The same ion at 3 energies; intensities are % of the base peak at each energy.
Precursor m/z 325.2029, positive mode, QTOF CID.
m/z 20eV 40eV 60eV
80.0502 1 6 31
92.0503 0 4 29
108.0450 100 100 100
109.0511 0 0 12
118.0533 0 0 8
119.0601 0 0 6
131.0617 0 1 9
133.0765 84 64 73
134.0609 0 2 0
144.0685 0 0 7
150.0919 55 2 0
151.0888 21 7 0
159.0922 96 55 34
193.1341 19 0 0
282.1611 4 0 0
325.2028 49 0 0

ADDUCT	[M+H]+
FRAGMENTS	193.1341 C11H17N2O+, 159.0922 C10H11N2+, 151.0888 C8H11N2O+, 150.0919 C9H12NO+, 133.0765 C8H9N2+, 108.0450 C6H6NO+, 92.0503 C6H6N+, 80.0502 C5H6N+
FORMULA	C19H24N4O
NAME	[1-(1-methyl-1H-1,3-benzodiazol-2-yl)ethyl]({[6-(propan-2-yloxy)pyridin-3-yl]methyl})amine
SMILES	CC(C)Oc1ccc(CNC(C)c2nc3ccccc3n2C)cn1
